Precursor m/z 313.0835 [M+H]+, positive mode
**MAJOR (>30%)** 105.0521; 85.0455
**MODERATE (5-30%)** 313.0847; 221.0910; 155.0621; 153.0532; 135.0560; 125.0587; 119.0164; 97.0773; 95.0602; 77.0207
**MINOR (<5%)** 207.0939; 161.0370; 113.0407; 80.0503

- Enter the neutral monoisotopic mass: 312.0755
- Formulas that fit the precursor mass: C11H15F3N2O3S (+2.2 ppm), C16H18ClFOS (+3.6 ppm), C11H18FO7P (-3.8 ppm), C21H12O3 (-7.8 ppm), C13H14ClFN4O2 (-8.7 ppm); 69 CHNOPSFCl formulas within 10 ppm
- Top-ranked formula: C11H15F3N2O3S
- Structure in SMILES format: CC(C)(Cc1nc(C2CCS(=O)(=O)C2)no1)C(F)(F)F
- Instrument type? Bruker timsTOF Pro 2
- Energy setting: 40 eV
- Collision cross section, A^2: 159.7
